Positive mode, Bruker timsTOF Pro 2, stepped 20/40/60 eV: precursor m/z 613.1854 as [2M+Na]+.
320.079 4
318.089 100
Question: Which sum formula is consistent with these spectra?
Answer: C13H17N3O3S
Question: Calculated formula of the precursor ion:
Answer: C26H34N6NaO6S2+
Question: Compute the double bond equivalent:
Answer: 7
